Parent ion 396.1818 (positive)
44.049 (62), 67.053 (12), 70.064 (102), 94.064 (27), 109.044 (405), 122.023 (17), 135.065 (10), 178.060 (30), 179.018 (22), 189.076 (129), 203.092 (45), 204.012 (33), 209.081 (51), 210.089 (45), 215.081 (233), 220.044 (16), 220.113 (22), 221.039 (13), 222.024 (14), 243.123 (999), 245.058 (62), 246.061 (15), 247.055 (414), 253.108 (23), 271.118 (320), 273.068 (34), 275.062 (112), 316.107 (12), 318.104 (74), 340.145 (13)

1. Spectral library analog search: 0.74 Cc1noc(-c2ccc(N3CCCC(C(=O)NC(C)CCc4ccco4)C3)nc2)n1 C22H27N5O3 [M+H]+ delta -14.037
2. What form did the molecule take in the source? [M+H]+
3. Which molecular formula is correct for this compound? C21H22FN5O2
4. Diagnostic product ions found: 109.044 = fluorobenzyl
5. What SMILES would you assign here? Cc1noc(-c2ccc(N3CCCC(C(=O)NCc4ccc(F)cc4)C3)nc2)n1
6. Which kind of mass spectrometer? Orbitrap ID-X
7. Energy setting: NCE 45
